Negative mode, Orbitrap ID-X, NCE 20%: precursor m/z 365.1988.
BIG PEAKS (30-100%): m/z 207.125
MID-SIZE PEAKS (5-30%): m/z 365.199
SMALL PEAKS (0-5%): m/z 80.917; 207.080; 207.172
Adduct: [M-H]-
Neutral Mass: 366.2056
Formula: C21H26N4O2
Groups: amide; benzene ring; piperidine; pyrazole
Smiles: CC(=O)Nc1cn[nH]c1C1CCCN(C(=O)C2CCCc3ccccc32)C1
